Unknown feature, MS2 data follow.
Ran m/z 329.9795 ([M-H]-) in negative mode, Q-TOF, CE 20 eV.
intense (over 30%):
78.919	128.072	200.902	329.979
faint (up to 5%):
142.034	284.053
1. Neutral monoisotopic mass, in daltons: 330.9878
2. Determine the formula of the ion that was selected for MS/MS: C12H13BrNO3S-
3. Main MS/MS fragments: 200.902 C6H2BrOS-, 128.072 C6H10NO2-, 78.919 Br-
4. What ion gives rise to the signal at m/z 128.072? C6H10NO2-
5. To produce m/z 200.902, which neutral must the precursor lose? C6H11NO2
6. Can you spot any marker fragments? 78.919 = bromide
7. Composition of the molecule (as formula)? C12H14BrNO3S
8. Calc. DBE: 6
9. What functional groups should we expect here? carboxylic acid; amide; piperidine; thiophene; aryl bromide
10. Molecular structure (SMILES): O=C(O)C1CCN(C(=O)Cc2ccc(Br)s2)CC1
11. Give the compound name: 1-[2-(5-bromothiophen-2-yl)acetyl]piperidine-4-carboxylic acid
